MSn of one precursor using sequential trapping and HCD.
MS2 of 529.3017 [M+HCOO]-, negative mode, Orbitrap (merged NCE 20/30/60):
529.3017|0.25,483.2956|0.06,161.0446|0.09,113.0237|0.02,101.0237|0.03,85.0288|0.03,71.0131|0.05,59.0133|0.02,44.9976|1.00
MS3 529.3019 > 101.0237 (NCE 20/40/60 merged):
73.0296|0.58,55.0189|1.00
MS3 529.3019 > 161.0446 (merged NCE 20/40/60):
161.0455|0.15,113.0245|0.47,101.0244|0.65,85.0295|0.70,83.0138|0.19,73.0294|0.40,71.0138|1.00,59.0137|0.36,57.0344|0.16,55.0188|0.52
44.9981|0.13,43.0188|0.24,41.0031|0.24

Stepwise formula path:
C27H45O10- -(C23H40O7)-> C4H5O3-
C27H45O10- -(C21H36O5)-> C6H9O5-
Q: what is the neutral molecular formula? C26H44O8. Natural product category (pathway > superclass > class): Terpenoids / Diterpenoids. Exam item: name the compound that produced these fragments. Darutoside. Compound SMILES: C12CCC3=CC(C)(C(O)CO)CCC3C1(C)CCC(OC1OC(CO)C(O)C(O)C1O)C2(C)C.
